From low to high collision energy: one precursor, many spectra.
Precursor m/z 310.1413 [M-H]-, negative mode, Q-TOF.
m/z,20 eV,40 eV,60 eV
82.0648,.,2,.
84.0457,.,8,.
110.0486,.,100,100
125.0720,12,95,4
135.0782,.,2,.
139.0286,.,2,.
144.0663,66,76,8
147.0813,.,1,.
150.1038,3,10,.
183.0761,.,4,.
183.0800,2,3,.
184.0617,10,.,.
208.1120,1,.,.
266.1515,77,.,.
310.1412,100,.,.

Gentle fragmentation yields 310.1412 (C14H20N3O5-) as the main ion, while stronger fragmentation makes 110.0486 (C5H6N2O-) the main ion.
formula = C14H21N3O5
smiles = Cc1nn(C)c(C)c1OCC(=O)N1CCOCC1CC(=O)O
name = 2-(4-{2-[(1,3,5-trimethyl-1H-pyrazol-4-yl)oxy]acetyl}morpholin-3-yl)acetic acid
